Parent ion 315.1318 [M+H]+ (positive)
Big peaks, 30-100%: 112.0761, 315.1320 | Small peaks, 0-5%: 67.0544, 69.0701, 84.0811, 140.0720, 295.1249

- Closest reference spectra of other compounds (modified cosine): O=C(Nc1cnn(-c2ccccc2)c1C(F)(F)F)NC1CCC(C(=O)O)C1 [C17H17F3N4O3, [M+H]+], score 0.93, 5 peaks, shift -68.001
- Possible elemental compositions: C15H17F3N2O2 (+1.0 ppm), C9H19FN4O7 (+2.4 ppm), C10H18ClF3N6 (+3.7 ppm), C10H18N8O2S (-9.0 ppm); 48 CHNOPSFCl formulas within 10 ppm
- Give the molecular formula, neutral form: C15H17F3N2O2
- Label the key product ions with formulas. 112.0761 C6H10NO+, 84.0811 C5H10N+, 69.0701 C5H9+
- What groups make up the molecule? amide, lactam, benzene ring, trifluoromethyl
- SMILES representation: Cc1c(NC(=O)C2CCCCC(=O)N2)cccc1C(F)(F)F
- Which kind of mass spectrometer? Bruker timsTOF Pro 2
- Collision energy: 20 eV
- CCS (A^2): 169.6
